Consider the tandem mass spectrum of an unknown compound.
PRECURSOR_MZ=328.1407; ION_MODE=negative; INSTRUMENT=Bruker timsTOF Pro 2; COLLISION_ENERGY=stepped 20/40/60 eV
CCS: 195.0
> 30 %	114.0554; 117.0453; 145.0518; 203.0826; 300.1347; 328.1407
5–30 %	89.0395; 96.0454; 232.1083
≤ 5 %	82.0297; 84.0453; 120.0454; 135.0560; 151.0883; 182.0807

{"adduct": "[M-H]-", "formula": "C16H19N5O3", "smiles": "O=C(O)C1CCN(C(=O)CCCn2nnc(-c3ccccc3)n2)C1"}
